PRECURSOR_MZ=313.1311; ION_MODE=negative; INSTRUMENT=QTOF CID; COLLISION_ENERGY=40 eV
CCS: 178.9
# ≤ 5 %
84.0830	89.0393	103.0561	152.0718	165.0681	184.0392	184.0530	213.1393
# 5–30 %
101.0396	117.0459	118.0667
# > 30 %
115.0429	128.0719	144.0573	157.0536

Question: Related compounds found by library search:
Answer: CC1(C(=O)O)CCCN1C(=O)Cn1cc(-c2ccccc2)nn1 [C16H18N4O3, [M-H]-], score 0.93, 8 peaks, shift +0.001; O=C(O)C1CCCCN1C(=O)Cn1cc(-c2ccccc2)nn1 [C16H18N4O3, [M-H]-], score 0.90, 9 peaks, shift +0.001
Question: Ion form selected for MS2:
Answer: [M+Cl]-
Question: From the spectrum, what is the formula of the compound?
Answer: C15H22N2O3
Question: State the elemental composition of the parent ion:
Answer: C15H22ClN2O3-
Question: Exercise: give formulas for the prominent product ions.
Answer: 128.0719 C6H10NO2-, 118.0667 C8H8N-, 117.0459 C7H5N2-
Question: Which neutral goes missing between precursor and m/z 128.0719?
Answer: C9H12ClNO
Question: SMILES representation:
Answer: O=C(CC1=CCCCC1)NCCN1C(=O)CCCC1=O
